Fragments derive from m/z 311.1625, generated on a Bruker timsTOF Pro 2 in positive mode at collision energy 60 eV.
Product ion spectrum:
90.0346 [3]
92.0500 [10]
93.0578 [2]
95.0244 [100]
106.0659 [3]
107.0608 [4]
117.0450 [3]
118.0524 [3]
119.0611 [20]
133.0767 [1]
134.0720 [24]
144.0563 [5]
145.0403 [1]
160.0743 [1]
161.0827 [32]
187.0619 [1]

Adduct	[M+H]+
Formula	C16H18N6O
Rdbe	11
Groups	amide; benzene ring; pyrazole
Smiles	CC(C)(C)n1cc(C(=O)Nc2cccc(-c3nnc[nH]3)c2)cn1
